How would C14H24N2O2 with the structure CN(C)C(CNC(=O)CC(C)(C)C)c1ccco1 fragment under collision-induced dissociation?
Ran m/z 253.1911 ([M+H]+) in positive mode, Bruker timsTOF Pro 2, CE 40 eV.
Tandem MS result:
67.0417|2.0(C4H5N+) 67.0541|3.4(C5H7+) 80.0502|7.8(C5H6N+) 82.0656|48.9(C5H8N+) 83.0501|8.1(C5H7O+) 92.0502|3.7(C6H6N+) 99.0811|2.8(C6H11O+) 110.0602|100.0(C6H8NO+)
CCS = 160.0
